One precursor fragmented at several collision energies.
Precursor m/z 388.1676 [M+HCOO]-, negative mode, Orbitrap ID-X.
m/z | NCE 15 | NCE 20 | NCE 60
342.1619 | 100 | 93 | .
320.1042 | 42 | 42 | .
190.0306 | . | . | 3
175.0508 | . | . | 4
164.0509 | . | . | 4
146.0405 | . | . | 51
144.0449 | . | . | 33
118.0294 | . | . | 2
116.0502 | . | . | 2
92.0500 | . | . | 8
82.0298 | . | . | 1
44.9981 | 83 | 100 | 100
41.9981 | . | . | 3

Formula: C19H22FN3O2
Smiles: O=C(NCC1CCN1C1CCOCC1)c1cc(F)c2ncccc2c1
